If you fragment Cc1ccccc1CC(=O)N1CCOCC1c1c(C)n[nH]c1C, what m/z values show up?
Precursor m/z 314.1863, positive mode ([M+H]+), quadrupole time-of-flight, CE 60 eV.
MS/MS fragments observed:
69.0570 : 3 <C4H7N+>
77.0383 : 18 <C6H5+>
79.0539 : 15 <C6H7+>
86.0601 : 17 <C4H8NO+>
91.0536 : 3 <C7H7+>
97.0759 : 4 <C5H9N2+>
103.0542 : 13 <C8H7+>
105.0700 : 100 <C8H9+>
109.0758 : 3 <C6H9N2+>
110.0837 : 6 <C6H10N2+>
123.0919 : 3 <C7H11N2+>
139.0870 : 9 <C7H11N2O+>
Collision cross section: 175.1
